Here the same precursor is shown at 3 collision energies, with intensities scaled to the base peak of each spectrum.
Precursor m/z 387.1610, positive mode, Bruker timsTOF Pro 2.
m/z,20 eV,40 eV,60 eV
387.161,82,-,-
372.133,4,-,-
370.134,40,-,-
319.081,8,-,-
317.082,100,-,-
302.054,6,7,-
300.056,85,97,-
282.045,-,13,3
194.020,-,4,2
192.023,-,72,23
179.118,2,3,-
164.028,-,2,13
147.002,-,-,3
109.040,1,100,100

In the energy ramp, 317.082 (C13H13N6O2S+) starts as the base peak and 109.040 (C5H5N2O+) ends as it.
What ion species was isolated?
[M+H]+
Provide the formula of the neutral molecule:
C18H22N6O2S
Tentative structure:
CCC(CC)n1nc(C)cc1C(=O)Nc1nc(-c2c[nH]c(C(N)=O)c2)cs1
